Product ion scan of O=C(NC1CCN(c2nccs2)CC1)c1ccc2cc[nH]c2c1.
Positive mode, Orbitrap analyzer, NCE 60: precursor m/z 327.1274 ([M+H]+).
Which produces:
{"mzs": [113.0164,116.0491,134.0596,144.0440],
 "intensities": [0.04,0.14,0.08,1.00],
 "ion": ["C4H5N2S+","C8H6N+","","C9H6NO+"]}
